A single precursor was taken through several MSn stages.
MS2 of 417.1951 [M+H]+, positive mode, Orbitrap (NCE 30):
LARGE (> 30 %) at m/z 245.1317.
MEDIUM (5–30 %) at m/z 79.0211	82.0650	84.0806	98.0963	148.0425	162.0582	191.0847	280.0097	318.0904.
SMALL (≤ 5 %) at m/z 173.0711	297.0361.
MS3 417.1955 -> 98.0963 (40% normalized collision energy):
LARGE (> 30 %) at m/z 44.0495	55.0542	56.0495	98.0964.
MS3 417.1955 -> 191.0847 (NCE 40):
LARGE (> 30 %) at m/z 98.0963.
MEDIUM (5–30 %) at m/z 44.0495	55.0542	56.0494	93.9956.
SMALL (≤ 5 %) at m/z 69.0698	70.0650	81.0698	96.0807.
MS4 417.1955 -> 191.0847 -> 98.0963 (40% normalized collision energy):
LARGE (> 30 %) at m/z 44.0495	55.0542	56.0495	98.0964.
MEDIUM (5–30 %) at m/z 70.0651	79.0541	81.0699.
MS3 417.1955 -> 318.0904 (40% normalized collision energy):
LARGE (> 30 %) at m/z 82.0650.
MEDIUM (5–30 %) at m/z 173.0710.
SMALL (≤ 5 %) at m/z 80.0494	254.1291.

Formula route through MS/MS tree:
C21H29N4O3S+ -(C15H17N3O3S)-> C6H12N+
C21H29N4O3S+ -(C14H14N2O)-> C7H15N2O2S+ -(CH3NO2S)-> C6H12N+
C21H29N4O3S+ -(C6H13N)-> C15H16N3O3S+
formula	C21H28N4O3S
name	1-[(3-{[(6-phenylpyridazin-3-yl)oxy]methyl}pyrrolidin-1-yl)sulfonyl]azepane
smiles	O=S(=O)(N1CCCCCC1)N1CCC(COc2ccc(-c3ccccc3)nn2)C1
